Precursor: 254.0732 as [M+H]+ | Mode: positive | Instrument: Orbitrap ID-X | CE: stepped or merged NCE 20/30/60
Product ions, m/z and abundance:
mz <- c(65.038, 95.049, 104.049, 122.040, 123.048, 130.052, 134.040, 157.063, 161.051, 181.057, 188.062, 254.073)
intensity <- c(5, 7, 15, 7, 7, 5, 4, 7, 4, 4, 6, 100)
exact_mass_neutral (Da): 253.0663. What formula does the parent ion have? C11H10F2N3O2+. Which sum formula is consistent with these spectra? C11H9F2N3O2. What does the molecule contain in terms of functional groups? carboxylic acid, pyrazole, pyrimidine. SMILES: O=C(O)c1cc2nc(C3CC3)cc(C(F)F)n2n1.
